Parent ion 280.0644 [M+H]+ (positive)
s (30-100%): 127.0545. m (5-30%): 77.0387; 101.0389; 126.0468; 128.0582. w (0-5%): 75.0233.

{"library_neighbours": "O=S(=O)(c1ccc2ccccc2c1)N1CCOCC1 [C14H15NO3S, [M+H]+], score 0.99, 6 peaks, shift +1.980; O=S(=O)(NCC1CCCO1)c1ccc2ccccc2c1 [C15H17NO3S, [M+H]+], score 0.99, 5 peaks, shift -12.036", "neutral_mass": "279.0565", "candidate_formulas": "C13H13NO4S (+2.1 ppm), C11H15F2NOS2 (+2.9 ppm), C7H16Cl2FN3O3 (+6.6 ppm); 34 CHNOPSFCl formulas within 10 ppm", "formula": "C13H13NO4S", "smiles": "CN(CC(=O)O)S(=O)(=O)c1ccc2ccccc2c1", "instrument": "Bruker timsTOF Pro 2", "collision_energy": "60 eV", "ccs": "158.5"}
